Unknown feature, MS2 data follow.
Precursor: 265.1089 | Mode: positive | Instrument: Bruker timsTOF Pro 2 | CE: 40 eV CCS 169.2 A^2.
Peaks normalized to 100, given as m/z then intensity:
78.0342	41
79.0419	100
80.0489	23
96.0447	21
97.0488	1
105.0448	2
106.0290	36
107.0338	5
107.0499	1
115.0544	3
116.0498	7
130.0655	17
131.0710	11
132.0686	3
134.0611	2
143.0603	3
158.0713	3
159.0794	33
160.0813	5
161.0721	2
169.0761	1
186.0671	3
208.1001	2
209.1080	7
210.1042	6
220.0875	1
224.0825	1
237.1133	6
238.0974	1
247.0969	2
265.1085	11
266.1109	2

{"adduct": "[M+H]+", "formula": "C15H12N4O", "smiles": "O=C(Nc1ccc(-c2cc[nH]n2)cc1)c1ccncc1"}
